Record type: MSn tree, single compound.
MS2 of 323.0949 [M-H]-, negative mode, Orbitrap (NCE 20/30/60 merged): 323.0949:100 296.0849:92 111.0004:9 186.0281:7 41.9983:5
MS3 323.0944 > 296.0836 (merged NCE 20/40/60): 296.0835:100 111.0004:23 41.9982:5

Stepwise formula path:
C19H16ClN2O- -(CHN)-> C18H15ClNO-
Question: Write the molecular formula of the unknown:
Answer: C19H17ClN2O
Question: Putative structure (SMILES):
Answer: N#CC1(c2ccc(NC(=O)c3ccc(Cl)cc3)cc2)CCCC1
